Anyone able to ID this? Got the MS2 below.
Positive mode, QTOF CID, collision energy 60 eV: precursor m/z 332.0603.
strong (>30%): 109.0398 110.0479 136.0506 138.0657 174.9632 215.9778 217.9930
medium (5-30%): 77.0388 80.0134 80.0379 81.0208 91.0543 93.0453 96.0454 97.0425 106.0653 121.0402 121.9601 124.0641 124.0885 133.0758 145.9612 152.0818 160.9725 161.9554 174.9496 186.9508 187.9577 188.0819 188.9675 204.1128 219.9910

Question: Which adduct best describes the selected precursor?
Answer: [M+H]+
Question: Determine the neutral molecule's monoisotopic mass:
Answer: 331.0532
Question: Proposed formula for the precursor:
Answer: C12H19BrN3O3+
Question: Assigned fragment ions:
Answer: 217.9930 C6H9BrN3O+; 215.9778 C6H7BrN3O+; 136.0506 C6H6N3O+
Question: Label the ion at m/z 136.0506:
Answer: C6H6N3O+
Question: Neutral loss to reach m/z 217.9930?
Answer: C6H10O2
Question: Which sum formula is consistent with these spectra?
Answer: C12H18BrN3O3
Question: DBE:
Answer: 5
Question: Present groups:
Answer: alcohol, aniline nitrogen, aryl bromide
Question: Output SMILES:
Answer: CN(CC1(O)CCOCC1)c1cnn(C)c(=O)c1Br
